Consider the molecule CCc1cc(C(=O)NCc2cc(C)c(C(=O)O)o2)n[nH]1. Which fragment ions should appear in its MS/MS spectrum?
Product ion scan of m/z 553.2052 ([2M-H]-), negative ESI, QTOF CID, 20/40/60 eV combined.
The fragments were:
mz,intensity
95.061,9
138.068,7
232.109,73
276.099,100
